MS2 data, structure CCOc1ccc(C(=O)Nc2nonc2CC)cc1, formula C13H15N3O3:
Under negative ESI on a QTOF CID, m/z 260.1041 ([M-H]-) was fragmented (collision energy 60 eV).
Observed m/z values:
92.026 (100), 117.021 (41), 89.026 (14), 88.018 (6), 143.025 (3), 146.024 (2)
